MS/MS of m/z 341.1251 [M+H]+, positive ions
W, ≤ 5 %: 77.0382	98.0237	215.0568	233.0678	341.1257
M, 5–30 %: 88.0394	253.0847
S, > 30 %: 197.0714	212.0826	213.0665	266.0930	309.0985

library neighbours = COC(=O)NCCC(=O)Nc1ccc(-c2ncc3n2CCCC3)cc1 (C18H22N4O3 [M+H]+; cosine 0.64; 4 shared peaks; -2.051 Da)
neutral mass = 340.1172
formula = C17H16N4O4
precursor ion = C17H17N4O4+
diagnostic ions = 77.0382 = phenyl
groups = methoxy, carbamate, benzene ring, pyridine
smiles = COC(=O)NCCc1nc(-c2ccc(Oc3ccccc3)nc2)no1
instrument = Bruker timsTOF Pro 2
collision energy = 40 eV
ccs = 183.8
